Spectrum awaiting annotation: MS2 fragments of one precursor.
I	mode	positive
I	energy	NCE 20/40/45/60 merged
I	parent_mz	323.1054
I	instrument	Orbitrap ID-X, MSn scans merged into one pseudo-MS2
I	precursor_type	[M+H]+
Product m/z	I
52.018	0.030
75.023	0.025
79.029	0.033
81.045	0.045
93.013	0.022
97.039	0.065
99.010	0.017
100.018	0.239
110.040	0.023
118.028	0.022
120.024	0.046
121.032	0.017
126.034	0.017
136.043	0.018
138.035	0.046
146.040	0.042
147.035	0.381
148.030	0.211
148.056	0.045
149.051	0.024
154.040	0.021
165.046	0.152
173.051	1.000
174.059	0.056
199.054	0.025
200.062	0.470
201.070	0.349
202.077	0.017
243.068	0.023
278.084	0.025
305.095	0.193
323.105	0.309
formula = C16H11FN6O
smiles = c1cncc(C(=O)NNc2nc3cc(F)ccc3n3cccc23)n1
